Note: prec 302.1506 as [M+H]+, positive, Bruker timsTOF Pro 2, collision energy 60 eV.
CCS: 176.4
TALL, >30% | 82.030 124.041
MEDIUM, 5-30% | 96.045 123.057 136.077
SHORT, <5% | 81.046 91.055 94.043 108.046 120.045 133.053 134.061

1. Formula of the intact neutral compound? C16H19N3O3
2. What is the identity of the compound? 3-[4-(2,5-dimethyl-1,3-oxazole-4-carbonyl)piperazin-1-yl]phenol
3. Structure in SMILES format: Cc1nc(C(=O)N2CCN(c3cccc(O)c3)CC2)c(C)o1
